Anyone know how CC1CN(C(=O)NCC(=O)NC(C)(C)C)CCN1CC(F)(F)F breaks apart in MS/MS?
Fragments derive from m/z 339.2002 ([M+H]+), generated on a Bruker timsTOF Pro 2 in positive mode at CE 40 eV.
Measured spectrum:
<pre>
238.1165 ... 31 (C9H15F3N3O+)
209.0902 ... 1000 (C8H12F3N2O+)
183.1111 ... 185 (C7H14F3N2+)
181.0954 ... 50 (C7H12F3N2+)
167.0793 ... 58 (C6H10F3N2+)
153.0638 ... 51 (C5H8F3N2+)
126.0531 ... 71 (C4H7F3N+)
101.0352 ... 137 (C3H5N2O2+)
</pre>
CCS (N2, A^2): 183.8
